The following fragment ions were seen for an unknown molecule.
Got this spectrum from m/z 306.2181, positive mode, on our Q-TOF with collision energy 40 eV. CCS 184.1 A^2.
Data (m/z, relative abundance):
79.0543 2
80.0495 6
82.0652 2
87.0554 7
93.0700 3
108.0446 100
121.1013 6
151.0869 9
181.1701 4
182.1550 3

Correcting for [M+H]+, the parent compound comes out at 306.2181 - 1.0073 = 305.2108 Da.
9 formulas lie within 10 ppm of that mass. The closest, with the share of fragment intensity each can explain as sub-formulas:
C17H27N3O2 +1.6 ppm, 100%
C12H28ClN7 +4.4 ppm, 81%
C10H24FN9O +6.7 ppm, 18%
C15H26F3N3 +9.6 ppm, 16%
m/z 182.1550: C11H20NO+ (C17H27N3O2); unassigned (C12H28ClN7).
Most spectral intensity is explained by C17H27N3O2; it sits at +1.6 ppm with RDBE 6.
Observed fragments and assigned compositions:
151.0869 C8H11N2O+, loss of C9H17NO
121.1013 C9H13+, loss of C8H15N3O2
108.0446 C6H6NO+, loss of C11H22N2O
87.0554 C3H7N2O+, loss of C14H21NO
80.0495 C5H6N+, loss of C12H22N2O2
Likely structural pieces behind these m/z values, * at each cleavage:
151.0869 *CCNC(=O)c1cccn1C
108.0446 *C(=O)c1cccn1C
80.0495 *c1cccn1C
Verdict: Cn1cccc1C(=O)NCCNC(=O)CCC1CCCCC1 (formula C17H27N3O2).
Alternative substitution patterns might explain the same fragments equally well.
